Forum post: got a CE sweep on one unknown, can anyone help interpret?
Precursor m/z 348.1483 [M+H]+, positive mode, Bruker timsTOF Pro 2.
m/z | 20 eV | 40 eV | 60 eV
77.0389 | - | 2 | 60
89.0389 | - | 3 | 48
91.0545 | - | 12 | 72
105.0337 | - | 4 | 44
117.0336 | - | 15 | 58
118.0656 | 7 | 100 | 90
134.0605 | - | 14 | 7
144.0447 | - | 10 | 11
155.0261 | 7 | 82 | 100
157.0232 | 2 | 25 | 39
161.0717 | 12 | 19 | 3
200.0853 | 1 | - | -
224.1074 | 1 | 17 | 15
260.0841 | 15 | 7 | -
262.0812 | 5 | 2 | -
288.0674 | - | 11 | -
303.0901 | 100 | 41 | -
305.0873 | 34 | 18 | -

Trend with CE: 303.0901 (C16H16ClN2O2+) dominant early, 155.0261 (C8H8ClO+) dominant late.
fragments	303.0901 C16H16ClN2O2+; 288.0674 C15H13ClN2O2+; 260.0841 C15H15ClNO+; 224.1074 C15H14NO+; 161.0717 C9H9N2O+; 155.0261 C8H8ClO+; 144.0447 C9H6NO+; 134.0605 C8H8NO+
formula	C18H22ClN3O2
smiles	COc1ccc(CNc2cc(C(N)=O)ccc2CN(C)C)cc1Cl
